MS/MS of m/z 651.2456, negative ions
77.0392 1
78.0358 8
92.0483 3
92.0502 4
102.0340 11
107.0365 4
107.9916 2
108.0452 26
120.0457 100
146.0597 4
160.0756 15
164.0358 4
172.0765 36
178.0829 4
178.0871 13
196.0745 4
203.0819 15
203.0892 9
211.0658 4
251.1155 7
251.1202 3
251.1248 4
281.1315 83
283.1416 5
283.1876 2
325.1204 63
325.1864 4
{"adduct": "[2M-H]-", "formula": "C18H18N2O4", "groups": "carboxylic acid; amide; benzene ring; pyridine", "smiles": "O=C(O)c1cccc(C(=O)NC2CCCOC2c2ccncc2)c1", "instrument": "Bruker timsTOF Pro 2", "collision_energy": "60 eV", "ccs": "254.1"}
